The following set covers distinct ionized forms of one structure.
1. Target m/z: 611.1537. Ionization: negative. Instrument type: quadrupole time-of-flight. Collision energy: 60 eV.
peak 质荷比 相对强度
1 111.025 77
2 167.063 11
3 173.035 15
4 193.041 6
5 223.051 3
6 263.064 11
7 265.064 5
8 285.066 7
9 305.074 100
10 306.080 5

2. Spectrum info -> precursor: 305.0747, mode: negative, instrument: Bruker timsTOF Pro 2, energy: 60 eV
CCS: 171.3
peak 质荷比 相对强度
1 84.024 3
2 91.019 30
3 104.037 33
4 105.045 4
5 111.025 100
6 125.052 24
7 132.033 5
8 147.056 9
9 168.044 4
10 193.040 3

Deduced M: 306.0805 from 611.1537 as [2M-H]-, 306.0820 from 305.0747 as [M-H]-.
Formula: C15H12F2N2O3
Fragments: from the [2M-H]- precursor, 305.074 C15H11F2N2O3-; 263.064 C13H9F2N2O2-; 193.041 C9H6FN2O2-; 167.063 C8H8FN2O-; 111.025 C6H4FO-
Smiles: CC(=O)Nc1cc(NC(=O)c2ccc(O)cc2F)ccc1F
